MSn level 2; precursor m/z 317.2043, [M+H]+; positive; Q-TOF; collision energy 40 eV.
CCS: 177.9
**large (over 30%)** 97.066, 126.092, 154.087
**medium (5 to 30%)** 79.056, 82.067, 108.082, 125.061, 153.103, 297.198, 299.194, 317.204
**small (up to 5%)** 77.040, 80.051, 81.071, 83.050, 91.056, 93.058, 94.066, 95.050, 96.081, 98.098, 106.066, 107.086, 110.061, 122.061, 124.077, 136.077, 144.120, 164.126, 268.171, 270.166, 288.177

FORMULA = C16H26F2N2O2
SMILES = O=C(NCCC1CCC(F)(F)CC1)C12CNCC1CCOC2
